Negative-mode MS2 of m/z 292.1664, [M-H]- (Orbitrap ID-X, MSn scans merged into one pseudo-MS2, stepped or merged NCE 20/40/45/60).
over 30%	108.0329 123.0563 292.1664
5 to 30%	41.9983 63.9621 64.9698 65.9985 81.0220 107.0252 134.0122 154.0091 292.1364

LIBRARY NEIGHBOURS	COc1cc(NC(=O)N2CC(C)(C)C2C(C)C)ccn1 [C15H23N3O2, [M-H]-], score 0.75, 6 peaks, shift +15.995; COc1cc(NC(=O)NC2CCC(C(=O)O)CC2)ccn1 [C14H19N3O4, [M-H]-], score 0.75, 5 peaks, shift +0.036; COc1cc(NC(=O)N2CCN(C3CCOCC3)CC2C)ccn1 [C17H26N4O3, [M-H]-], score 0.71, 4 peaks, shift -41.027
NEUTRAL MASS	293.1739
FORMULA	C15H23N3O3
FRAGMENTS	134.0122 C6H2N2O2-; 123.0563 C6H7N2O-; 108.0329 C5H4N2O-; 107.0252 C5H3N2O-; 81.0220 C4H3NO-; 65.9985 C3NO-; 41.9983 CNO-
DIAGNOSTIC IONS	41.9983 = cyanate
RDBE	6
NAME	5-hydroxy-N-(2-methoxypyridin-4-yl)-3,3-dimethylazepane-1-carboxamide
SMILES	COc1cc(NC(=O)N2CCC(O)CC(C)(C)C2)ccn1
